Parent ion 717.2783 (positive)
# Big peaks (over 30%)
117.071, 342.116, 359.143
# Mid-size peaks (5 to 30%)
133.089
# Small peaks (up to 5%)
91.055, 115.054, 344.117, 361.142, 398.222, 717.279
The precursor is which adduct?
[2M+H]+
Neutral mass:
358.1351
Chemical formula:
C19H22N2O3S
What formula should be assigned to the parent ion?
C38H45N4O6S2+
Q: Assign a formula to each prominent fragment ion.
342.116 C19H20NO3S+; 133.089 C9H11N+; 117.071 C9H9+
SMILES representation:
Cc1ccc2c(c1)CC(C(=O)NCc1ccc(C(C)N)cc1)S2(=O)=O
Instrument:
Bruker timsTOF Pro 2
Which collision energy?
stepped 20/40/60 eV
CCS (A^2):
261.6
